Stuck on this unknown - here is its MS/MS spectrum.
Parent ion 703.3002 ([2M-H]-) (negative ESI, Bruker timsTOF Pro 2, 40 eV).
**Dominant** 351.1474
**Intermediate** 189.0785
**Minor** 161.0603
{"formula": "C19H20N4O3", "smiles": "Cc1cc2ncc(C(=O)NC(c3ccccc3)C(C)C(=O)O)c(C)n2n1", "name": "3-({2,7-dimethylpyrazolo[1,5-a]pyrimidin-6-yl}formamido)-2-methyl-3-phenylpropanoic acid"}
